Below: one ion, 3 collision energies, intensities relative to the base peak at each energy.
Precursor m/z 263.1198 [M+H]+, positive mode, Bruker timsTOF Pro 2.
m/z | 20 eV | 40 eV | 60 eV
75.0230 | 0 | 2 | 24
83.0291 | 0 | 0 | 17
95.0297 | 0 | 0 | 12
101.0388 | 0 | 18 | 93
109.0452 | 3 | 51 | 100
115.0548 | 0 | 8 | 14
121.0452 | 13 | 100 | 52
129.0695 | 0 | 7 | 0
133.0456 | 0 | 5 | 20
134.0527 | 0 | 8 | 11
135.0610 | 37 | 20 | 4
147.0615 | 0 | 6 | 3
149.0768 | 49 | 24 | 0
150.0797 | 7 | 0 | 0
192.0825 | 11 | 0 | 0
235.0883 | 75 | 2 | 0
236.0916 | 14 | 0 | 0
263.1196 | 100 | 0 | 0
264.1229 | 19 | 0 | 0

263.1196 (C14H16FN2O2+) dominates at low energy and 109.0452 (C7H6F+) at high energy.
- Which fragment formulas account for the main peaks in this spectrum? 235.0883 C12H12FN2O2+, 149.0768 C10H10F+, 135.0610 C9H8F+, 134.0527 C9H7F+, 133.0456 C9H6F+, 121.0452 C8H6F+, 109.0452 C7H6F+, 101.0388 C8H5+
- Formula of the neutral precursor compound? C14H15FN2O2
- SMILES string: OCCc1noc(C2(c3cccc(F)c3)CCC2)n1
